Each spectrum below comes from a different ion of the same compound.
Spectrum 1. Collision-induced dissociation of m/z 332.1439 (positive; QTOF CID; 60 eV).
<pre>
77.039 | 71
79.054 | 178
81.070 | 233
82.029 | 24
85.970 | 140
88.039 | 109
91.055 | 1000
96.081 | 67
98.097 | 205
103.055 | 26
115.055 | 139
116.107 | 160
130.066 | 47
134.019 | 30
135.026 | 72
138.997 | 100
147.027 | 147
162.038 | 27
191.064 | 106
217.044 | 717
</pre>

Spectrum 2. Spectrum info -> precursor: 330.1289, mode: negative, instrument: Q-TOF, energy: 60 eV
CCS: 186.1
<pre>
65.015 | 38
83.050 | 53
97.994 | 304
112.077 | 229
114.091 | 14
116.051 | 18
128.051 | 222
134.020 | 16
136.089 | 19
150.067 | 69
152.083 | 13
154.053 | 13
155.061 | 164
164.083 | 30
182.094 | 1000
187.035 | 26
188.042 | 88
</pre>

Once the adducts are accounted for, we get 331.1366 from 332.1439 as [M+H]+; 331.1362 from 330.1289 as [M-H]-.
Proposed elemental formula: C17H21N3O2S
Note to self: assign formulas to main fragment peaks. from the [M-H]- precursor, 188.042 C10H8N2S-, 112.077 C6H10NO-, 97.994 C3H2N2S-, 83.050 C5H7O-, 65.015 C3HN2-
Structure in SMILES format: O=C(Nc1ncc(Cc2ccccc2)s1)N1CCCC(CO)C1
